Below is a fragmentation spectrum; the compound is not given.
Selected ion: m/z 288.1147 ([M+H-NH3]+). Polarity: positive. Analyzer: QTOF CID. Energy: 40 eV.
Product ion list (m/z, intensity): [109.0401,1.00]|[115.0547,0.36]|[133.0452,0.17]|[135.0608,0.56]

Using [M+H-NH3]+, the arithmetic 288.1147 + 16.0193 gives 304.1340 Da for M.
35 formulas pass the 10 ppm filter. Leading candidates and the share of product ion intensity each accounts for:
C15H17FN4O2 +1.4 ppm, 100%
C12H18F2N4O3 -2.4 ppm, 100%
C10H18ClFN8 +4.2 ppm, 100%
C15H17FN4O2 and C12H18F2N4O3 tie on the fragments. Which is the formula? C15H17FN4O2 (+1.4 ppm, RDBE 9).
Peak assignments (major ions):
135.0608 C9H8F+, loss of C6H7N3O2
133.0452 C9H6F+, loss of C6H9N3O2
115.0547 C9H7+, loss of C6H8FN3O2
109.0401 C5H5N2O+, loss of C10H10FNO
We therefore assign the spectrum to Cc1cc(C(=O)NCC(Cc2ccc(F)cc2)C(N)=O)[nH]n1, a compound of formula C15H17FN4O2.
